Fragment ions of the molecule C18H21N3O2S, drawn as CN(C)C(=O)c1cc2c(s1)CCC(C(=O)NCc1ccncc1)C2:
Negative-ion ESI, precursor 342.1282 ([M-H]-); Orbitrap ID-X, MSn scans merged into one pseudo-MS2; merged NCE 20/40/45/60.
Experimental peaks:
Abundant, > 30 %: 135.0272 [C8H7S-], 208.0801 [C11H14NOS-], 342.1290 [C18H20N3O2S-] | Less abundant, 5–30 %: 103.0335, 163.0222 [C9H7OS-]
